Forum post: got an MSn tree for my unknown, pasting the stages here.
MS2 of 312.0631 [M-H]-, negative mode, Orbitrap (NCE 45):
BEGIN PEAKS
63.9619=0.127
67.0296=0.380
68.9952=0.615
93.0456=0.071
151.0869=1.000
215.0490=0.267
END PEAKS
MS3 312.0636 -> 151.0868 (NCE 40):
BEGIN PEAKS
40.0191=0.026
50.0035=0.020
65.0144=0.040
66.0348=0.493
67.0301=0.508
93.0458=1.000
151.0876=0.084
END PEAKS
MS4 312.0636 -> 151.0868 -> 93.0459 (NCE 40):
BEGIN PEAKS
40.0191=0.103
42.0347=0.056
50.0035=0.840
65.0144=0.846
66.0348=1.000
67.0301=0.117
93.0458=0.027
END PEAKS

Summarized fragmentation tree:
C10H13F3N3O3S- -(C2H2F3NO2S)-> C8H11N2O- -(C3H6O)-> C5H5N2-
1. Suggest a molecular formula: C10H14F3N3O3S
2. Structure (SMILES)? O=S(=O)(NCC(F)(F)F)c1cnn(C2CCOCC2)c1
